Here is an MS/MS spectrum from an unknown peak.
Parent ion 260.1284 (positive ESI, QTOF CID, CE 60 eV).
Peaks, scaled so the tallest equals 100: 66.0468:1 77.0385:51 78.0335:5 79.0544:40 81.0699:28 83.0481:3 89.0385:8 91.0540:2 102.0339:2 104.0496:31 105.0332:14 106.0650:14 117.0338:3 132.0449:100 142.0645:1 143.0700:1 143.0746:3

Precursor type [M+H]+; M(neutral) = 260.1284 - 1.0073 = 259.1211 Da.
Accurate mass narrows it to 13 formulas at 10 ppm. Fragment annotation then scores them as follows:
C15H17NO3 +1.1 ppm, 100%
C8H17N7OS -1.6 ppm, 65%
C9H18N5O2P +5.1 ppm, 66%
C8H14FN7O2 +7.0 ppm, 66%
C13H14FN5 -8.5 ppm, 100%
While C15H17NO3 and C13H14FN5 explain an equal share of the peaks, the assignment goes to C15H17NO3 (+1.1 ppm, RDBE 8).
The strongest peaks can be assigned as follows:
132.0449 C8H6NO+, loss of C7H12O2
106.0650 C7H8N+, loss of C8H10O3
104.0496 C7H6N+, loss of C8H12O3
89.0385 C7H5+, loss of C8H13NO3
81.0699 C6H9+, loss of C9H9NO3
79.0544 C6H7+, loss of C9H11NO3
77.0385 C6H5+, loss of C9H13NO3; phenyl
Structure: O=C(Nc1ccc2ccoc2c1)C1CCCOCC1 (C15H17NO3).
Exact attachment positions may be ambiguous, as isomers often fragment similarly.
